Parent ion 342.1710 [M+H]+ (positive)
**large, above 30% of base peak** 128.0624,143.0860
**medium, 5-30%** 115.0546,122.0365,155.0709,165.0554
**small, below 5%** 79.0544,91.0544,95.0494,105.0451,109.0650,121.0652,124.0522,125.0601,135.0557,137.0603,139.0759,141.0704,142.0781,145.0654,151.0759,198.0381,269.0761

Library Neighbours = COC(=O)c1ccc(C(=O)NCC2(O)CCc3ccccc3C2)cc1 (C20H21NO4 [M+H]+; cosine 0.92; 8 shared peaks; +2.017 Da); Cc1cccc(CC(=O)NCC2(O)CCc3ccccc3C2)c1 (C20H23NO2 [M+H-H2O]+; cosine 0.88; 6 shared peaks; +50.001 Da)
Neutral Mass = 341.1627
Formula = C20H23NO4
Precursor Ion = C20H24NO4+
Smiles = COc1cc(OC)cc(C(=O)NCC2(O)CCc3ccccc3C2)c1
Instrument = Orbitrap ID-X
Collision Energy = NCE 60
